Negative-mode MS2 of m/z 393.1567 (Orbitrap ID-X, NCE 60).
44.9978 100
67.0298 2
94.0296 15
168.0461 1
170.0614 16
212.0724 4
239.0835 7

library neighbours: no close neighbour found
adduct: [M+HCOO]-
candidate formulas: C20H20N4O2 (-0.4 ppm), C17H29FO2S2 (-2.3 ppm), C19H24O6 (+3.5 ppm), C16H29Cl2F3 (-3.9 ppm), C13H17FN10O (+4.1 ppm); 31 CHNOPSFCl formulas within 5 ppm
formula: C20H20N4O2
precursor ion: C21H21N4O4-
fragments: 239.0835 C14H11N2O2-; 212.0724 C13H10NO2-; 170.0614 C11H8NO-; 94.0296 C5H4NO-
smiles: O=C(NC1CC(Cn2cccn2)C1)c1ccc(Oc2cccnc2)cc1
